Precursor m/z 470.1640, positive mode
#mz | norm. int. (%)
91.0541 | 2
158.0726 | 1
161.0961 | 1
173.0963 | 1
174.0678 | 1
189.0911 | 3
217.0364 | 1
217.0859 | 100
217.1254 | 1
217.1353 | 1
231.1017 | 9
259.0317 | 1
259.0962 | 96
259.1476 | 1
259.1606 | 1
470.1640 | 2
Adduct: [M+H]+
Candidate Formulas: C17H26ClF6N3O3 (+0.1 ppm), C17H35Cl2FNO6P (+0.9 ppm), C25H27NO6S (+1.7 ppm), C18H27F3N3O6P (-4.8 ppm); 141 CHNOPSFCl formulas within 5 ppm
Formula: C25H27NO6S
Fragments: 259.0962 C15H15O4+; 231.1017 C14H15O3+; 217.0859 C13H13O3+; 189.0911 C12H13O2+
Diagnostic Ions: 91.0541 = benzyl/tropylium
Class: Organic acids and derivatives / Carboxylic acids and derivatives
Smiles: COc1ccc2c(C)c(CCC(=O)NC(CSCc3ccccc3)C(=O)O)c(=O)oc2c1C
Name: EiM07-20368
Instrument: Orbitrap ID-X
Collision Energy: merged NCE 15/20/60
